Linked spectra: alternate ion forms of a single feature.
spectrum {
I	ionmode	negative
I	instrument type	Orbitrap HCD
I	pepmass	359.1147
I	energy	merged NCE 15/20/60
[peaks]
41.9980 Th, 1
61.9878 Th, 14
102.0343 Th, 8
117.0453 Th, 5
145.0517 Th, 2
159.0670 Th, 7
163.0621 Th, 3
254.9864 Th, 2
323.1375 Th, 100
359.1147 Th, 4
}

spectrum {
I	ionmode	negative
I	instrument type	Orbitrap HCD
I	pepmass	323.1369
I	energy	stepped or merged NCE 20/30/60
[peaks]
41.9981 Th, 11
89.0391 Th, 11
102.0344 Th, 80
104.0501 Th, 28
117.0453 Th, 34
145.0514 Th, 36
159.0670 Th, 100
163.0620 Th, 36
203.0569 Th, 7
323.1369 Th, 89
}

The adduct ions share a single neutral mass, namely 324.1453 from 359.1147 as [M+Cl]-; 324.1442 from 323.1369 as [M-H]-.
- Formula: C15H16N8O
- Top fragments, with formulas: from the [M+Cl]- precursor, 323.1375 C15H15N8O-; 159.0670 C8H7N4-
- Enter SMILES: O=C(Cn1nnc(-c2ccccc2)n1)NC1CCc2ncnn2C1
- Exam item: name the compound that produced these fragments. 2-(5-phenyl-2H-1,2,3,4-tetrazol-2-yl)-N-{5H,6H,7H,8H-[1,2,4]triazolo[1,5-a]pyridin-6-yl}acetamide
